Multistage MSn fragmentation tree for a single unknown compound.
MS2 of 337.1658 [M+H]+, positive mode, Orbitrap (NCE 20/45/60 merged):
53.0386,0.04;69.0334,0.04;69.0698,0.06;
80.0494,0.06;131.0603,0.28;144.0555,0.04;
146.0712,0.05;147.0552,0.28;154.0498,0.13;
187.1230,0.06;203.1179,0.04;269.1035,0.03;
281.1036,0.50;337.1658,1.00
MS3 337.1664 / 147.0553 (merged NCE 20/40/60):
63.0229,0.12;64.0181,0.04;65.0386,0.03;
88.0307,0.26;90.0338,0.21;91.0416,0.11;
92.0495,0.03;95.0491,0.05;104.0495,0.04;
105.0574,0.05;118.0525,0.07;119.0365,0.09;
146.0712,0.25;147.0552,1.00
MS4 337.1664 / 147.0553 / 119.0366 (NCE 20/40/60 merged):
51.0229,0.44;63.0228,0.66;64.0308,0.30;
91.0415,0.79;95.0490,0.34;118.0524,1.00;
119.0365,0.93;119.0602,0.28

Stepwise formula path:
C19H21N4O2+, minus C11H14N2O gives C8H7N2O+, minus CH2N gives C7H5NO+
{"formula": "C19H20N4O2", "smiles": "c1cc(N2CCCCC2)ccc1-c1noc(-c2cc(C3CC3)on2)n1"}
